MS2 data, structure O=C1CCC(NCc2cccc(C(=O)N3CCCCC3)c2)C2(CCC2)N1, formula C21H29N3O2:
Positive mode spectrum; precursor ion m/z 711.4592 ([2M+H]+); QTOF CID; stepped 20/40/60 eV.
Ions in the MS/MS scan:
[119.049,3] = C8H7O+, [202.123,4] = C13H16NO+, [219.149,3] = C13H19N2O+, [254.118,6] = C16H16NO2+, [271.145,6] = C16H19N2O2+, [339.207,12] = C21H27N2O2+, [356.234,100] = C21H30N3O2+
Ion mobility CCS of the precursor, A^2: 263.2
